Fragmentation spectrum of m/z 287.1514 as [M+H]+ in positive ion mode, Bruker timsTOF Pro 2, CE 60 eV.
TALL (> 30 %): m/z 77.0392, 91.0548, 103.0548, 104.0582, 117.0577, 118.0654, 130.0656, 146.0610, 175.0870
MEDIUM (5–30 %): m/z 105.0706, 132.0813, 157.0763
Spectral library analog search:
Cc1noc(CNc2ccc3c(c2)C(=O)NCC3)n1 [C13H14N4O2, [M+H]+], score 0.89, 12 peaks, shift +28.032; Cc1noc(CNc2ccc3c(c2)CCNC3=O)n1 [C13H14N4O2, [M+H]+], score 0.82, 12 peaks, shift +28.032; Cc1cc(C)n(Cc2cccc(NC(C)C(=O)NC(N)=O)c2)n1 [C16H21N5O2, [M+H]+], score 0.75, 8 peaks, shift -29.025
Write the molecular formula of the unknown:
C15H18N4O2
Ion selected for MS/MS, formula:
C15H19N4O2+
Anyone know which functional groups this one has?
lactam; aniline nitrogen; benzene ring
What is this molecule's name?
7-({[5-(propan-2-yl)-1,2,4-oxadiazol-3-yl]methyl}amino)-1,2,3,4-tetrahydroisoquinolin-1-one
Canonical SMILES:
C1Cc2ccc(NCc3noc(C(C)C)n3)cc2C(=O)N1
